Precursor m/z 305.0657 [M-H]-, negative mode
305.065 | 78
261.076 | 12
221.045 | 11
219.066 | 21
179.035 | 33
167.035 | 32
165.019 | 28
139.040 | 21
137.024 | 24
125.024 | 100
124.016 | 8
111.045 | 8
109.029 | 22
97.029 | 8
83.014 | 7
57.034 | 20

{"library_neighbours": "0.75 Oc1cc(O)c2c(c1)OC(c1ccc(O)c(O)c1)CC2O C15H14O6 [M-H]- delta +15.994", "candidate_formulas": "C16H15FO3S (+1.3 ppm), C13H16F2O4S (-2.5 ppm), C15H14O7 (-3.2 ppm), C7H16ClFN4O6 (-4.1 ppm); 34 CHNOPSFCl formulas within 5 ppm", "formula": "C15H14O7", "name": "(+)-epigallocatechin", "smiles": "Oc1cc(O)c2c(c1)OC(c1cc(O)c(O)c(O)c1)C(O)C2", "reported_from": "Camellia sinensis, Vitis vinifera, Acacia mearnsii, Vicia faba and 149 more", "instrument": "Orbitrap ID-X", "collision_energy": "NCE 20/30/60 merged"}
